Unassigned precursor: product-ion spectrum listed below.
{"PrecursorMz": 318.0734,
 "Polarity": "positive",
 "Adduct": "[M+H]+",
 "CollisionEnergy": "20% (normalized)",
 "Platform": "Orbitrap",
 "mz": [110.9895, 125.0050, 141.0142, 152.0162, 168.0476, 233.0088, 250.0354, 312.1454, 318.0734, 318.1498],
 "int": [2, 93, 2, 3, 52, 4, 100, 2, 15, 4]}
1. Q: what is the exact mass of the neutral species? 317.0657
2. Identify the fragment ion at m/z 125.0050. C6H5OS+
3. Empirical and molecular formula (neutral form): C15H15N3OS2
4. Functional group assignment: amide, thiophene, pyrazole
5. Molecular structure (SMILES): Cc1csc(C(=O)NCC(c2ccsc2)n2cccn2)c1
